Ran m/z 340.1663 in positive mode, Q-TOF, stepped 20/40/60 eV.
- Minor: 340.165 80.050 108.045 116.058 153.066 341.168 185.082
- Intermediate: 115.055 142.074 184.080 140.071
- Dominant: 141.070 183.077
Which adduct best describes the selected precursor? [M+H]+. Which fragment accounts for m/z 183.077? C8H11N2O3+. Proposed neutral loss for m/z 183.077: C11H11N. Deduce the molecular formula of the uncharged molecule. C19H21N3O3. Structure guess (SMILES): COCCn1cc(CNCc2cccc3ccccc23)c(=O)[nH]c1=O.
